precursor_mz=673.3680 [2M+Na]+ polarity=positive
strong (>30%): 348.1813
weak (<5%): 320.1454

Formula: C18H23N5O
Precursor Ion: C36H46N10NaO2+
Instrument: Bruker timsTOF Pro 2
Collision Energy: 40 eV
Ccs: 253.9
